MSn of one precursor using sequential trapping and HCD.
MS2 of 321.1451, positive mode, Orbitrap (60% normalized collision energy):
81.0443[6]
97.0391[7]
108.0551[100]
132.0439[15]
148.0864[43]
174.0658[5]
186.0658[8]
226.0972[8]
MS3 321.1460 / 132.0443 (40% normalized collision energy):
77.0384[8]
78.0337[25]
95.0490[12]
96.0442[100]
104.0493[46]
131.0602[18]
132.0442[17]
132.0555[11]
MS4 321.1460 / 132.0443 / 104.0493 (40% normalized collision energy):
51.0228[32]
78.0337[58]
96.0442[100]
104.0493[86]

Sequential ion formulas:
C17H17N6O+, minus C9H11N5 gives C8H6NO+, minus CO gives C7H6N+
Which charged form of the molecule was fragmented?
[M+H]+
Which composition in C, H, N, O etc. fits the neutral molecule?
C17H16N6O
Annotated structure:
c1ccnc(N2CC(Cn3nc(-c4ccncc4)ccc3=O)C2)n1
